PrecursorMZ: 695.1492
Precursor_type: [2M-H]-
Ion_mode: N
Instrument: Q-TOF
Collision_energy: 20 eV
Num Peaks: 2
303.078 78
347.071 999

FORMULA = C16H16N2O5S
